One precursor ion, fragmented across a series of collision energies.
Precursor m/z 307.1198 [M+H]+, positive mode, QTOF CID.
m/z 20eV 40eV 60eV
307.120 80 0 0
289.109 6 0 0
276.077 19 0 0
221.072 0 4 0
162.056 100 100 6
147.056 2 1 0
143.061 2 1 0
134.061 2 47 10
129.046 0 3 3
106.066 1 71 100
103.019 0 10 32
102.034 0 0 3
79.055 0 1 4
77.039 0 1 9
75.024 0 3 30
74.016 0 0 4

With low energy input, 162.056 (C9H8NO2+) is the prominent product ion; with high energy input, 106.066 (C7H8N+) is.
Main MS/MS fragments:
276.077 C16H10N3O2+; 162.056 C9H8NO2+; 134.061 C8H8NO+; 106.066 C7H8N+; 103.019 C7H3O+; 75.024 C6H3+
What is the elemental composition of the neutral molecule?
C17H14N4O2
Annotation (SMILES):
CNC(=O)c1cccc(C(=O)Nc2cnc3ccccc3n2)c1
